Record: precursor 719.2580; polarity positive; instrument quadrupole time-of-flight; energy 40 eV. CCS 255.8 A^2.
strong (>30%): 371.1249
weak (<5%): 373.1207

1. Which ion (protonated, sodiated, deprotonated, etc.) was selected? [2M+Na]+
2. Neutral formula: C17H21ClN4O2
3. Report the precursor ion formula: C34H42Cl2N8NaO4+
